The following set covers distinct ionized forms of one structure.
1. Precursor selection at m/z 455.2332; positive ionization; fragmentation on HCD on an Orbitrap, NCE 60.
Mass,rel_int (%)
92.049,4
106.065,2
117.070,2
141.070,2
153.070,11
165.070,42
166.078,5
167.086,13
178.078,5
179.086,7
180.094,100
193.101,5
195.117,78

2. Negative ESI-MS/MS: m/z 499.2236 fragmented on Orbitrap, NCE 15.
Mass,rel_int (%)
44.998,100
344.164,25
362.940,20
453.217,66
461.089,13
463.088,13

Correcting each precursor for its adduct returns 454.2259 from 455.2332 as [M+H]+; 454.2254 from 499.2236 as [M+HCOO]-.
Question: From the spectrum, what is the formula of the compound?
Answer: C29H30N2O3
Question: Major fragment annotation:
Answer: from the [M+H]+ precursor, 195.117 C15H15+; 193.101 C15H13+; 180.094 C14H12+; 179.086 C14H11+; 178.078 C14H10+
Question: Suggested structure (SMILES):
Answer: N(C(=O)Cc1ccc(OCc2c(C)noc2C)cc1)C(c1ccccc1)c1ccc(C)cc1C
